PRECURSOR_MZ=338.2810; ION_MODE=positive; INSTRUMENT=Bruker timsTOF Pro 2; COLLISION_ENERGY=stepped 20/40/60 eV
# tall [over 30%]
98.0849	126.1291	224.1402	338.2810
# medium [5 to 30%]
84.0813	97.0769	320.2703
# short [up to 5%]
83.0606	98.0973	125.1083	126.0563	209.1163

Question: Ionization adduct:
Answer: [M+H]+
Question: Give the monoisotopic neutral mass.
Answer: 337.2729
Question: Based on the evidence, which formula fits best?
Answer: C19H35N3O2
Question: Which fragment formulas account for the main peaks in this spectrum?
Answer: 320.2703 C19H34N3O+, 126.1291 C8H16N+, 98.0849 C5H10N2+
Question: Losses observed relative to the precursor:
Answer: H2O (water) to 320.2703
Question: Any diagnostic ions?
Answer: 84.0813 = tetrahydropyridinium (piperidine type)
Question: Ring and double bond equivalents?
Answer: 4
Question: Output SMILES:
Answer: CCCN1CCC(N2CCN(C(=O)CC3(O)CCCC3)CC2)CC1
